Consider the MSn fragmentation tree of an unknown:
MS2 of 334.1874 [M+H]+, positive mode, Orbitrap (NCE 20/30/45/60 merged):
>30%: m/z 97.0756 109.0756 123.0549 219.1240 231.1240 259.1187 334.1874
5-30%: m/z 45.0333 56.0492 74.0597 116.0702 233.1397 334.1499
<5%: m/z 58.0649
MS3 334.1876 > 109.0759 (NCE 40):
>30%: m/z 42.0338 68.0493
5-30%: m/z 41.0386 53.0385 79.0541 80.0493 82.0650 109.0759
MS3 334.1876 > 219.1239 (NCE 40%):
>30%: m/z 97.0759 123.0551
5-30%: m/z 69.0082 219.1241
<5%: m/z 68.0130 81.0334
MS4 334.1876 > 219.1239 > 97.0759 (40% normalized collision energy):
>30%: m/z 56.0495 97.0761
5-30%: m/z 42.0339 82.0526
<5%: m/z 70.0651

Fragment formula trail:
C16H24N5O3+ -(C10H15N3O3)-> C6H9N2+
C16H24N5O3+ -(C5H9NO2)-> C11H15N4O+ -(C6H6N2O)-> C5H9N2+
Formula	C16H23N5O3
Name	2-(2-(3,5-dimethyl-1H-pyrazol-1-yl)-4-ethyl-6-oxopyrimidin-1(6H)-yl)-N-(2-methoxyethyl)acetamide
Smiles	CCc1cc(=O)n(CC(=O)NCCOC)c(-n2nc(C)cc2C)n1
